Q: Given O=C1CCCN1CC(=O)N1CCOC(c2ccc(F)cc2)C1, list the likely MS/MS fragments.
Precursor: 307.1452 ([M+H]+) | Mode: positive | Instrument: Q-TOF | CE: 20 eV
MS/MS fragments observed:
# M/Z	RA [%]	Ion
98.0606	94	C5H8NO+
126.0554	100	C6H8NO2+
164.0870	5	C10H11FN+
182.0974	3	C10H13FNO+
289.1352	42	C16H18FN2O2+
307.1458	27	C16H20FN2O3+
